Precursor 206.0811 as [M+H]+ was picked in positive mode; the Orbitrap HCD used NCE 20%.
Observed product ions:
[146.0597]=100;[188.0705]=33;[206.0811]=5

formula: C11H11NO3
fragments: 188.0705 C11H10NO2+, 146.0597 C9H8NO+
class: Organoheterocyclic compounds / Isoindoles and derivatives
smiles: O=C(O)CCN1Cc2ccccc2C1=O
